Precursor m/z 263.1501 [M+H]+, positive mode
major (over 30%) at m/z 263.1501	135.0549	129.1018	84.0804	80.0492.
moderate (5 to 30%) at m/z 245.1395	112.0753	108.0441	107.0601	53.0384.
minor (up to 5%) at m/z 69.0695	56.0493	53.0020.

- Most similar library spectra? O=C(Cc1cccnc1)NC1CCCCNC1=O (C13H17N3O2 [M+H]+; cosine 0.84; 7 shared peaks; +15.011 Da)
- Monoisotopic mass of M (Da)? 262.1430
- Possible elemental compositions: C13H18N4O2 (-0.6 ppm), C13H26OS2 (+1.2 ppm), C8H19ClN8 (+2.7 ppm), C12H22O6 (+4.5 ppm), C10H19FN4O3 (-4.9 ppm); 6 CHNOPSFCl formulas within 5 ppm
- what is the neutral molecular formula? C13H18N4O2
- Which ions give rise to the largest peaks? 245.1395 C13H17N4O+; 135.0549 C7H7N2O+; 129.1018 C6H13N2O+; 108.0441 C6H6NO+; 107.0601 C6H7N2+; 84.0804 C5H10N+; 80.0492 C5H6N+; 53.0384 C4H5+
- What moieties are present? amide, lactam, pyrimidine
- Any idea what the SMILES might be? CCc1ncncc1C(=O)NC1CCCCNC1=O
- Instrument: Orbitrap ID-X
- CE: NCE 20/30/60 merged
